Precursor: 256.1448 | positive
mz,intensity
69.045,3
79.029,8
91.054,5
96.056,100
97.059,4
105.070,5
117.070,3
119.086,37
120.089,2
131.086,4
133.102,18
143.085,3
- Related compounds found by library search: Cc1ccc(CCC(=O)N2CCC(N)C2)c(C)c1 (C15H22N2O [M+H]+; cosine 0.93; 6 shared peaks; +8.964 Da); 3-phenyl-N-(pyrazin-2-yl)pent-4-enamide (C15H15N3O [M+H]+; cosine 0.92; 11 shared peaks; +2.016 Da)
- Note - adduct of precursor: [M+H]+
- Give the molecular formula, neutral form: C15H17N3O
- The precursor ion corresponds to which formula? C15H18N3O+
- Annotate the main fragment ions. 133.102 C10H13+, 119.086 C9H11+, 96.056 C4H6N3+
- Which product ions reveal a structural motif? 91.054 = benzyl/tropylium
- Functional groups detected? amide; benzene ring
- Structure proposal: Cc1cc(C)cc(CCC(=O)Nc2cnccn2)c1
- Which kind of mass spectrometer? Bruker timsTOF Pro 2
- Which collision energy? 40 eV
- CCS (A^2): 160.3
